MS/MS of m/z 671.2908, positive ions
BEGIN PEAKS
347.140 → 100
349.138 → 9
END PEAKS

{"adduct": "[2M+Na]+", "formula": "C16H24N2O3S", "precursor_ion": "C32H48N4NaO6S2+", "instrument": "Bruker timsTOF Pro 2", "collision_energy": "stepped 20/40/60 eV", "ccs": "269.1"}
